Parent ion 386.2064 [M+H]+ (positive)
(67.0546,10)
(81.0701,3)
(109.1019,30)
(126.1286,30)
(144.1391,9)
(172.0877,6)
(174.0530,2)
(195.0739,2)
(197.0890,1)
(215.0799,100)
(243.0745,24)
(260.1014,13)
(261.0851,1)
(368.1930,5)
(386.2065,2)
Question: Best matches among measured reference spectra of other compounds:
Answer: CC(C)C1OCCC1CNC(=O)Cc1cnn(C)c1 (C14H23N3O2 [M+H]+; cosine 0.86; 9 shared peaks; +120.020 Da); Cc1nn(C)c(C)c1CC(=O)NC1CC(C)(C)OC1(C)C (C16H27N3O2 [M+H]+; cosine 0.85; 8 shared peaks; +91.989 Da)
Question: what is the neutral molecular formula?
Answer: C19H26F3N3O2
Question: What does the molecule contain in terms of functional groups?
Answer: amide; alcohol; pyrimidine; trifluoromethyl
Question: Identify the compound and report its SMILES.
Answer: Cc1nc2c(c(C(F)(F)F)n1)CC(C(=O)NCC1(CO)CCCCC1)CC2
Question: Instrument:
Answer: Bruker timsTOF Pro 2
Question: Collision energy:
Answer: 40 eV
Question: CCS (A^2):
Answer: 191.7
